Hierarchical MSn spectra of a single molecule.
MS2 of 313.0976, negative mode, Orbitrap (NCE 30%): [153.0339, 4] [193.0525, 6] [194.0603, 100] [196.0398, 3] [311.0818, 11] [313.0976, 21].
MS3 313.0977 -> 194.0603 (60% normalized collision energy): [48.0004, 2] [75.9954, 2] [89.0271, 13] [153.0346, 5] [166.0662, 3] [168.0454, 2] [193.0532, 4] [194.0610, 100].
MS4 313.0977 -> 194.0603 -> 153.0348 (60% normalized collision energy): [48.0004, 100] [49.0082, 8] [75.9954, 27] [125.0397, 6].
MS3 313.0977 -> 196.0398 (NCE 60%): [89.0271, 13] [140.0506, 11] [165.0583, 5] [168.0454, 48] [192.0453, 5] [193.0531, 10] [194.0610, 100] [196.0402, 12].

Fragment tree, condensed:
C20H13N2O2- -(C7H5NO)-> C13H8NO- -(C2H3N)-> C11H5O-
Question: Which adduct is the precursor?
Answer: [M-H]-
Question: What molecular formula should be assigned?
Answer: C20H14N2O2
Question: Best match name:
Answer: N,3-diphenyl-2,1-benzoxazole-5-carboxamide
Question: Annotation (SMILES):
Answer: O=C(Nc1ccccc1)c1ccc2noc(-c3ccccc3)c2c1
